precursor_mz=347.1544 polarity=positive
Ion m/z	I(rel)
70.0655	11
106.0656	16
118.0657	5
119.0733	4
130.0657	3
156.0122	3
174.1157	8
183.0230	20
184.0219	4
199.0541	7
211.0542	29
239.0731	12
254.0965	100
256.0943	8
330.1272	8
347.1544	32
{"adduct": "[M+H]+", "candidate_formulas": "C10H22N10S2 (+0.3 ppm), C14H29ClFO4P (-1.4 ppm), C17H22N4O2S (+2.2 ppm), C16H24ClFN2O3 (+3.4 ppm); 68 CHNOPSFCl formulas within 10 ppm", "formula": "C17H22N4O2S", "neutral_losses": "H3N (ammonia) to 330.1272", "smiles": "NS(=O)(=O)c1ccc(N2CCN(CCc3ccncc3)CC2)cc1", "instrument": "Bruker timsTOF Pro 2", "collision_energy": "stepped 20/40/60 eV", "ccs": "170.0"}
